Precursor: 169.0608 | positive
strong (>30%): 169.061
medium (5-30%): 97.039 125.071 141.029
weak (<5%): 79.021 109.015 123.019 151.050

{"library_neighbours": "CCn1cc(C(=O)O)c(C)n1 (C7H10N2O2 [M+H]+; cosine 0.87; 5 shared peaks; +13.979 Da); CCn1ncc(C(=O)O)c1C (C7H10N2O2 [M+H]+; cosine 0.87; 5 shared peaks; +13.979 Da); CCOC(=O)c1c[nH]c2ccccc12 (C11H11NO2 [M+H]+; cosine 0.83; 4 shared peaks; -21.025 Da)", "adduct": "[M+H]+", "formula": "C7H8N2O3", "fragments": "141.029 C5H5N2O3+, 125.071 C6H9N2O+, 97.039 C4H5N2O+", "neutral_losses": "C2H4 (ethylene) to 141.029; CO2 (carbon dioxide) to 125.071", "smiles": "n12ncc(C(=O)O)c1OCCC2", "name": "6,7-DIHYDRO-5H-PYRAZOLO[5,1-B][1,3]OXAZINE-3-CARBOXYLIC ACID", "instrument": "Orbitrap ID-X", "collision_energy": "NCE 20%"}
